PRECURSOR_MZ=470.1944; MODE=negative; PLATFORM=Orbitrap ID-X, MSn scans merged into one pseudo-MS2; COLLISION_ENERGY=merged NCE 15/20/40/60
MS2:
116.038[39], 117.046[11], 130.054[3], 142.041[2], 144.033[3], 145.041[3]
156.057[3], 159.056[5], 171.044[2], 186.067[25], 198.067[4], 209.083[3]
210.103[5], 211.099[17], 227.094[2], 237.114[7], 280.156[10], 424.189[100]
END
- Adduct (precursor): [M+HCOO]-
- Formula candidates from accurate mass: C24H23N7O (-0.5 ppm), C21H29F2N3O2S (+3.2 ppm), C19H33ClFNO6 (-4.3 ppm), C15H29ClF5N5O (-4.4 ppm); 57 CHNOPSFCl formulas within 5 ppm
- Empirical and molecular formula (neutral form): C24H23N7O
- Candidate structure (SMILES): O=C(c1ccc2nc[nH]c2c1)N1CCN(c2nc(-c3ccccn3)nc3c2CCC3)CC1
